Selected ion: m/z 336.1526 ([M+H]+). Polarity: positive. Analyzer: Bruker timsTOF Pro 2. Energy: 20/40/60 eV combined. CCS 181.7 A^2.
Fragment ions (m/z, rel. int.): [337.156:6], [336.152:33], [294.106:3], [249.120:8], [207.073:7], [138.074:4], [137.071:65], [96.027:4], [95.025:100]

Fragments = 137.071 C7H9N2O+; 95.025 C4H3N2O+
Formula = C17H19F2N3O2
Rdbe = 9
Smiles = CC(C)n1cc(C(=O)N2CCOC(c3ccc(F)c(F)c3)C2)cn1
